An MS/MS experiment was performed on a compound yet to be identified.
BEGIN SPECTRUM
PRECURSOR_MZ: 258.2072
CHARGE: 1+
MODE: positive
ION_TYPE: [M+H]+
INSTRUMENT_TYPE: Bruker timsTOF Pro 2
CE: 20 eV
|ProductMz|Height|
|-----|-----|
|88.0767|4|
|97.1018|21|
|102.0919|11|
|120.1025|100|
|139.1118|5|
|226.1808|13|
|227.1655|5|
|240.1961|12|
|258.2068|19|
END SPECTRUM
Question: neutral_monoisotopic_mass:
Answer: 257.1991
Question: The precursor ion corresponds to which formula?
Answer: C14H28NO3+
Question: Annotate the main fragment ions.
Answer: 240.1961 C14H26NO2+, 226.1808 C13H24NO2+, 120.1025 C5H14NO2+, 102.0919 C5H12NO+, 97.1018 C7H13+
Question: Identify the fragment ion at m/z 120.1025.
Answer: C5H14NO2+
Question: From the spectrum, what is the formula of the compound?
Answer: C14H27NO3
Question: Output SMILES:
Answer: COCC(O)CN(C)C(=O)CC1(C)CCCCC1
